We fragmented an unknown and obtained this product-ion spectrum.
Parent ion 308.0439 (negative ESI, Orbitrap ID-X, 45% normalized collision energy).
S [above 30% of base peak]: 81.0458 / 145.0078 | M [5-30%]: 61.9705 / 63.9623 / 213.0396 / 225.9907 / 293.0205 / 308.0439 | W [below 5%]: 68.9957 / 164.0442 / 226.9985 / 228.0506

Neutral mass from [M-H]-: 308.0439 + 1.0073 = 309.0512 Da.
30 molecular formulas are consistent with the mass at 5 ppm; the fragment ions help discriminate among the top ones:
C10H14F2N3O2PS -0.2 ppm, 99%
C9H10F3N5O2S +1.4 ppm, 100%
C6H11F4N5O3S -2.3 ppm, 100%
Both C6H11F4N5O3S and C9H10F3N5O2S rationalize the MS/MS pattern to the same extent, and the correct formula is C9H10F3N5O2S (+1.4 ppm, RDBE 6).
Can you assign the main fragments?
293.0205 C8H6F3N5O2S-, loss of a methyl radical (CH3)
225.9907 C5H3F3N3O2S-, loss of C4H6N2
164.0442 C5H5F3N3-, loss of C4H4N2O2S
145.0078 C4H5N2O2S-, loss of C5H4F3N3
81.0458 C4H5N2-, loss of C5H4F3N3O2S
63.9623 O2S-, loss of C9H9F3N5
61.9705 NOS-, loss of C9H9F3N4O
Fragment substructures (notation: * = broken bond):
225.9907 *S(=O)(=O)Nc1cn(C)nc1C(F)(F)F
164.0442 *Nc1cn(C)nc1C(F)(F)F
145.0078 *S(=O)(=O)c1cnn(C)c1
81.0458 *c1cnn(C)c1
Thus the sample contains 1-methyl-N-[1-methyl-3-(trifluoromethyl)-1H-pyrazol-4-yl]-1H-pyrazole-4-sulfonamide (C9H10F3N5O2S), drawn as Cn1cc(S(=O)(=O)Nc2cn(C)nc2C(F)(F)F)cn1.
